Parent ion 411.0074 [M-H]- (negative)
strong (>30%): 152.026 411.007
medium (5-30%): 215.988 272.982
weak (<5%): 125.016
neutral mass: 412.0141
formula: C17H17ClN2O2S3
fragments: 215.988 C8H7ClNO2S-
name: N-[2-(4-chlorophenyl)ethyl]-2-methyl-5-(4-methyl-1,3-thiazol-2-yl)thiophene-3-sulfonamide
smiles: Cc1csc(-c2cc(S(=O)(=O)NCCc3ccc(Cl)cc3)c(C)s2)n1
instrument: Orbitrap ID-X
collision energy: NCE 20%
